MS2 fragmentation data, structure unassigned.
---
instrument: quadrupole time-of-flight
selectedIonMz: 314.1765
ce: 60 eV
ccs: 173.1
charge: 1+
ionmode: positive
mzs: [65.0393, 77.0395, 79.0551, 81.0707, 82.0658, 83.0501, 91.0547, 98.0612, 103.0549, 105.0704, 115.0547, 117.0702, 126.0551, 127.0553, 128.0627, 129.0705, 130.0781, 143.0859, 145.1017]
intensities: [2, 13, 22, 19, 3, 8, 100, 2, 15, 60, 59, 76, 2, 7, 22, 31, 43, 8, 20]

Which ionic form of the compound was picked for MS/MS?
[M+H-H2O]+
Formula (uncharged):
C19H25NO4
Can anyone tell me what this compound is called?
2-[4-(3,3-dimethyl-2-phenylazetidine-1-carbonyl)oxan-4-yl]acetic acid
Annotation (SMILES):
CC1(C)CN(C(=O)C2(CC(=O)O)CCOCC2)C1c1ccccc1
